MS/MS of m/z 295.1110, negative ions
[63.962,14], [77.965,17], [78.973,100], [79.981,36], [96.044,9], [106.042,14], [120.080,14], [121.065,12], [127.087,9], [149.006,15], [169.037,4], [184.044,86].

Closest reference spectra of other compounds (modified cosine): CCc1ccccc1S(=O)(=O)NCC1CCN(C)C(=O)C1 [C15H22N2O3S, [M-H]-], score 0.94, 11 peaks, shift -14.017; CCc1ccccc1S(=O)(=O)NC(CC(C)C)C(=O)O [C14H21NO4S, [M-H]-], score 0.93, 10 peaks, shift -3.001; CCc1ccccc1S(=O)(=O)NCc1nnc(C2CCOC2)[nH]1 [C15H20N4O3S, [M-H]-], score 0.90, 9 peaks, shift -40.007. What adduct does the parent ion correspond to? [M-H]-. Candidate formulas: C15H21O4P (+1.8 ppm), C17H16F4 (-1.8 ppm), C12H22F2N2S2 (-3.3 ppm), C14H20N2O3S (-4.0 ppm), C12H25O4PS (-9.6 ppm); 32 CHNOPSFCl formulas within 10 ppm. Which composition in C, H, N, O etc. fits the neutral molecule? C14H20N2O3S. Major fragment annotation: 184.044 C8H10NO2S-; 149.006 C8H5OS-; 127.087 C6H11N2O-; 96.044 C5H6NO-; 79.981 H2NO2S-; 78.973 HNO2S-; 77.965 NO2S-; 63.962 O2S-. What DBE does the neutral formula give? 6. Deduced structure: c1(CC)ccccc1S(=O)(=O)NC1CCNC(=O)CC1. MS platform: Bruker timsTOF Pro 2. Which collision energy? 60 eV. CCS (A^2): 177.8.
